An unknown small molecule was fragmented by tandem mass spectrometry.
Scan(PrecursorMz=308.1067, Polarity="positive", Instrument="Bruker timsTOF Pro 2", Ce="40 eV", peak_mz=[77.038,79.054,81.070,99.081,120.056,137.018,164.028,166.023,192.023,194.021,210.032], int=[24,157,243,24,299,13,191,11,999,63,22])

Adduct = [M+H]+
Precursor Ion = C14H18N3O3S+
Formula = C14H17N3O3S
Rdbe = 8
Smiles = Cn1cc(-c2nc(C(=O)OCC3CCCOC3)cs2)cn1
